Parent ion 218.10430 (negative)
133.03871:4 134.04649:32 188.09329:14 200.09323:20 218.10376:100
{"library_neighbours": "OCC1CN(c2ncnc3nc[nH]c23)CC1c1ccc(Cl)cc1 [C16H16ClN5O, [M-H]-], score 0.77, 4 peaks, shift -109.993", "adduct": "[M-H]-", "formula": "C10H13N5O", "class": "Organoheterocyclic compounds > Imidazopyrimidines", "name": "trans-Zeatin", "smiles": "n1cnc2nc[nH]c2c1NCC=C(C)CO", "reported_from": "Zea mays, Solanum lycopersicum, Arabidopsis thaliana and others", "instrument": "Orbitrap ID-X", "collision_energy": "NCE 20"}
